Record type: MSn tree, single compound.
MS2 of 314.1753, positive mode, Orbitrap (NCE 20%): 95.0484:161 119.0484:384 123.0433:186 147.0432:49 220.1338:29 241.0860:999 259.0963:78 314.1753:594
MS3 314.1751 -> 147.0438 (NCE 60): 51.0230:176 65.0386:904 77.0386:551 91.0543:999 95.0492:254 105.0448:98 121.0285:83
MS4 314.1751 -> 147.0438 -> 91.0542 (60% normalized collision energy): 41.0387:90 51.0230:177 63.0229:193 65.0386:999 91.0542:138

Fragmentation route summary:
C19H24NO3+ -(C10H17NO)-> C9H7O2+ -(C2O2)-> C7H7+
Ionization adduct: [M+H]+
Neutral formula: C19H23NO3
Which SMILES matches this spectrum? CCN(CC)C(=O)c1ccccc1OCCOc1ccccc1
Which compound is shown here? N,N-diethyl-2-(2-phenoxyethoxy)benzamide
